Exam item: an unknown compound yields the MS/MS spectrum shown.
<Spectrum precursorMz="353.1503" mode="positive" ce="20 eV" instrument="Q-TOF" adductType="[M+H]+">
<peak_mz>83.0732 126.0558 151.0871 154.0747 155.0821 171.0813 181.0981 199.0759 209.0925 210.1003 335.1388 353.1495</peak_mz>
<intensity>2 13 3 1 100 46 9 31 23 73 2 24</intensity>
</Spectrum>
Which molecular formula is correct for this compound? C20H20N2O4
Deduced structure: CC(Oc1cccc2ccccc12)C(=O)N1CC(c2cc(CO)on2)C1
